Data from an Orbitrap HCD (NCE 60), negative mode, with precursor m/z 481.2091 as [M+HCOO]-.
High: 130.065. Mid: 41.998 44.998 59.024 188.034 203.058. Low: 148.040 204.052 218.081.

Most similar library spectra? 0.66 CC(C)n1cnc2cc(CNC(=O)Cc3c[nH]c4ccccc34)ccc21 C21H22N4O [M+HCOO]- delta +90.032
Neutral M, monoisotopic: 436.2111
Molecular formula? C24H28N4O4
Substructure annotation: lactam, methoxy, urea, benzene ring, indole
Putative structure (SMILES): COc1ccc(N2CC(NC(=O)NCCn3c(C)cc4ccccc43)CC2=O)cc1OC
